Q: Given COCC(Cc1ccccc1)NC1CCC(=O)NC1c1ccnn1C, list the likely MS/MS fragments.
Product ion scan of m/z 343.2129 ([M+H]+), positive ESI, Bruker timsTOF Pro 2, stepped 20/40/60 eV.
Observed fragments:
m/z (Th), Intensity [%], label
91.055, 100, C7H7+
95.061, 18, C5H7N2+
117.071, 75, C9H9+
150.104, 13, C8H12N3+
178.098, 35, C9H12N3O+
294.160, 71, C18H20N3O+
326.186, 56, C19H24N3O2+
343.214, 42, C19H27N4O2+
Ion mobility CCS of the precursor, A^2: 179.7
